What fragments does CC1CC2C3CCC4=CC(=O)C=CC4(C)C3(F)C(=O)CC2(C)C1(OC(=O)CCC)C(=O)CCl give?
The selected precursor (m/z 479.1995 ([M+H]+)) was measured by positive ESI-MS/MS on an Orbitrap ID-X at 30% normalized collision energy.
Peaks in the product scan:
large (>30%): [71.049, 183.057, 187.075, 266.166, 276.150, 279.138, 343.146]
medium (5-30%): [147.080]
